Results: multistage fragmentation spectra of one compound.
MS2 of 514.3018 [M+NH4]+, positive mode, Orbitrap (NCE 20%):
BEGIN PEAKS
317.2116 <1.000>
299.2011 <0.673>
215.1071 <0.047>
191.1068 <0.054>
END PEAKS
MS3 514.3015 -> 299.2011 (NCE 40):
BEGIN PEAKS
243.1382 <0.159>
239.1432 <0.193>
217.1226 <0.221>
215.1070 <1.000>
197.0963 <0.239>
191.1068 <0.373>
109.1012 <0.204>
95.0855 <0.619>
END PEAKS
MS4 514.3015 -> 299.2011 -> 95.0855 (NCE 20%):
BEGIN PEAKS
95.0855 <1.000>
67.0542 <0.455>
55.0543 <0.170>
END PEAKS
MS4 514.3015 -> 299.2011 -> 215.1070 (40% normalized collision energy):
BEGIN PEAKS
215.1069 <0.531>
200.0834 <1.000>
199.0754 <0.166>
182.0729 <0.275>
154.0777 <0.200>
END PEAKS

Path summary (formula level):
C26H44NO9+ -(C6H17NO7)-> C20H27O2+ -(C13H16O2)-> C7H11+
C26H44NO9+ -(C6H17NO7)-> C20H27O2+ -(C6H12)-> C14H15O2+
FORMULA	C26H40O9
SMILES	CC(C)c1cc2c(c(O)c1OC1OC(CO)C(O)C(O)C1O)CC1(O)CCC(O)C(C)(C)C1CC2
